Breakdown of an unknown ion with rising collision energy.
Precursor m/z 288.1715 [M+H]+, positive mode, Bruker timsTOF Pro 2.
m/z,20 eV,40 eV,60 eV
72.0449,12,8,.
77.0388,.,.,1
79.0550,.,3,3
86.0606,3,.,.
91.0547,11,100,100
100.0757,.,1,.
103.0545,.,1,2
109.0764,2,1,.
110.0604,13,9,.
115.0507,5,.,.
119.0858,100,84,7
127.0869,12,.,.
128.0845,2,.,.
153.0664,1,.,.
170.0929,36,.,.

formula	C16H21N3O2
name	3-(3-ethyl-5-methyl-1,2-oxazol-4-yl)-1-(2-phenylpropan-2-yl)urea
smiles	CCc1noc(C)c1NC(=O)NC(C)(C)c1ccccc1
